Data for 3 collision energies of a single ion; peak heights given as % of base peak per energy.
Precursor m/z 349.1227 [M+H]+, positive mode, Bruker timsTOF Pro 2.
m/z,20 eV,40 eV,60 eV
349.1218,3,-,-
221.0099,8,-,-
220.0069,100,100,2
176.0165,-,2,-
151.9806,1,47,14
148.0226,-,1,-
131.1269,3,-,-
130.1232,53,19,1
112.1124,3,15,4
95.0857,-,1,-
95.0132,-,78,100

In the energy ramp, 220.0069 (C10H6NO3S+) starts as the base peak and 95.0132 (C5H3O2+) ends as it.
- Assigned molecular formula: C17H20N2O4S
- SMILES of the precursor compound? CC1CN(C(=O)c2ccsc2NC(=O)c2ccco2)CC(C)(C)O1
- Any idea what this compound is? N-[3-(2,2,6-trimethylmorpholine-4-carbonyl)thiophen-2-yl]furan-2-carboxamide
